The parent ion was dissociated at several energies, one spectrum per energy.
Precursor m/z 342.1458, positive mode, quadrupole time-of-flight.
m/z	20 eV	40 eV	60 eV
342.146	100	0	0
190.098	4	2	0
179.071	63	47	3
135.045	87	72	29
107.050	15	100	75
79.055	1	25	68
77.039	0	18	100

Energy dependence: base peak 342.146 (C18H20N3O4+) at low CE -> 77.039 (C6H5+) at high CE.
{"adduct": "[M+H]+", "fragments": "135.045 C8H7O2+, 107.050 C7H7O+, 79.055 C6H7+, 77.039 C6H5+", "formula": "C18H19N3O4", "smiles": "Cc1occc1-c1cc(NC(=O)c2ccoc2C2CC2)n(CCO)n1"}
